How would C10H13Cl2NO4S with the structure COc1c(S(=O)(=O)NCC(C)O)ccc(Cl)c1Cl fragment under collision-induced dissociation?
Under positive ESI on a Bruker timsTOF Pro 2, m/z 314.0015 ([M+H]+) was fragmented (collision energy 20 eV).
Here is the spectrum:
238.933 (1000) (C7H5Cl2O3S+)
267.960 (557) (C8H8Cl2NO3S+)
190.966 (307)
295.995 (251) (C10H12Cl2NO3S+)
240.934 (235)
174.971 (127) (C7H5Cl2O+)
138.022 (80) (C3H8NO3S+)
159.949 (47)
239.945 (44)
